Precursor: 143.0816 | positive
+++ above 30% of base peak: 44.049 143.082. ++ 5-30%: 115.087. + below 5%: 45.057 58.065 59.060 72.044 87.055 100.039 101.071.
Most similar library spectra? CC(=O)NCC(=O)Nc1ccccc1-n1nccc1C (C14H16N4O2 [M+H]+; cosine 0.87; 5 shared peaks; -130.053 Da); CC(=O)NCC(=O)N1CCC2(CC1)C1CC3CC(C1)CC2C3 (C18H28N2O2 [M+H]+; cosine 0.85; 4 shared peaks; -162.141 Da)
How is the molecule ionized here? [M+H-H2O]+
Formula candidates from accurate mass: C6H12N2O3 (+0.6 ppm)
Provide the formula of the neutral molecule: C6H12N2O3
So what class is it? Fatty acids and conjugates
Elucidated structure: C(CC(=O)O)C(=O)NN(C)C
What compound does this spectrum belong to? Daminozide
MS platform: Orbitrap ID-X
Collision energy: 20% (normalized)
